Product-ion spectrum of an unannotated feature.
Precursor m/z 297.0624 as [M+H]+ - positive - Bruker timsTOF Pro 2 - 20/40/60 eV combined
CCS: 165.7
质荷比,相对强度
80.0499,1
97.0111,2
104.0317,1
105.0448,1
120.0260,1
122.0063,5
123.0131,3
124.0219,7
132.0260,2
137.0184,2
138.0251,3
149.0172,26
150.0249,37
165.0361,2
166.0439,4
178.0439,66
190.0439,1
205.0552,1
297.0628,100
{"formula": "C12H10F2N4OS", "rdbe": "9", "smiles": "Cc1csc2ncnc(NCc3cc(C(F)F)on3)c12", "name": "N-{[5-(difluoromethyl)-1,2-oxazol-3-yl]methyl}-5-methylthieno[2,3-d]pyrimidin-4-amine"}
